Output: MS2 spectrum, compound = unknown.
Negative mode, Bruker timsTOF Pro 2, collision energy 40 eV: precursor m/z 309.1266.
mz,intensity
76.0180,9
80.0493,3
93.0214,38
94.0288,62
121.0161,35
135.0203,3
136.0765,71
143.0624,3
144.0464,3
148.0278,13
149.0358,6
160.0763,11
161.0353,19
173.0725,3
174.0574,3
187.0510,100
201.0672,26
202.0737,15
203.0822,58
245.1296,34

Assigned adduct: [M-H]-. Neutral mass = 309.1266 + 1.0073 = 310.1339 Da.
Formula: C15H19FN2O4, +3.2 ppm, RDBE 7 (one of 40 candidates at 10 ppm).
Breaking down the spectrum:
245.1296 C14H17N2O2-, loss of CHFO2
203.0822 C11H11N2O2-, loss of C4H7FO2
202.0737 C11H10N2O2-, loss of C4H8FO2
201.0672 C11H9N2O2-, loss of C4H9FO2
187.0510 C10H7N2O2-, loss of C5H11FO2
161.0353 C8H5N2O2-, loss of C7H13FO2
136.0765 C8H10NO-, loss of C7H8FNO3
121.0161 C6H3NO2-, loss of C9H15FNO2
94.0288 C5H4NO-, loss of C10H14FNO3
Suggested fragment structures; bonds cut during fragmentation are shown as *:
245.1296 *CC1CC(*)CN1C(=O)c1ccc(OC(C)C)nc1
136.0765 *c1ccc(OC(C)C)nc1
121.0161 *Oc1ccc(C(*)=O)cn1
94.0288 *Oc1ccc(*)cn1
Structure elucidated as CC(C)Oc1ccc(C(=O)N2CC(F)CC2CC(=O)O)cn1; its formula is C15H19FN2O4.
